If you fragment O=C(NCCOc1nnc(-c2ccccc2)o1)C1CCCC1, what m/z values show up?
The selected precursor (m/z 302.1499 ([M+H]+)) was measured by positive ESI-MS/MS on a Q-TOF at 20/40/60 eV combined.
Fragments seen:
69.0702 67 / 77.0390 7 / 97.0651 27
104.0496 4 / 105.0339 31 / 140.1072 2
145.0766 3 / 162.1029 15 / 188.0822 3
189.0664 6 / 206.0930 100 / 284.1397 4
302.1497 13
CCS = 175.8
